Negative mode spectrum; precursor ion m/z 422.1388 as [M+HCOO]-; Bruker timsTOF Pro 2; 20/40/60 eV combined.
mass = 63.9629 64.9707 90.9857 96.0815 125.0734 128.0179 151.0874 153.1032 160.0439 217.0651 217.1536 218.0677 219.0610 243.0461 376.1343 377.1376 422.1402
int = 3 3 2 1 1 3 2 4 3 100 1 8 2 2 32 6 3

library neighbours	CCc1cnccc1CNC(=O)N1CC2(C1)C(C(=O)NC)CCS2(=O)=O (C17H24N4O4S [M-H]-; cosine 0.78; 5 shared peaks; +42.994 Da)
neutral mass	377.1409
candidate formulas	C18H23N3O4S (-0.9 ppm), C10H25ClFN7O3S (-1.6 ppm), C18H26ClF2NOS (+3.8 ppm), C12H28ClN3O6S (+4.9 ppm), C13H29ClNO7P (+9.5 ppm); 99 CHNOPSFCl formulas within 10 ppm
formula	C18H23N3O4S
precursor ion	C19H24N3O6S-
fragments	376.1343 C18H22N3O4S-; 217.0651 C8H13N2O3S-; 153.1032 C8H13N2O-; 64.9707 HO2S-; 63.9629 O2S-
groups	amide; sulfone; urea; benzene ring
smiles	CNC(=O)C1CCS(=O)(=O)C12CN(C(=O)NC1Cc3ccccc3C1)C2
